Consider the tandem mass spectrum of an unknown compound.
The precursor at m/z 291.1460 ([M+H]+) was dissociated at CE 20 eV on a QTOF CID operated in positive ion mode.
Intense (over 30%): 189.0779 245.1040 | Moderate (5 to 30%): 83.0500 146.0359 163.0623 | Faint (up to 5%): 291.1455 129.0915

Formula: C14H18N4O3
Name: ethyl 2-methyl-3-({pyrazolo[1,5-a]pyrimidin-2-yl}formamido)butanoate
Smiles: CCOC(=O)C(C)C(C)NC(=O)c1cc2ncccn2n1
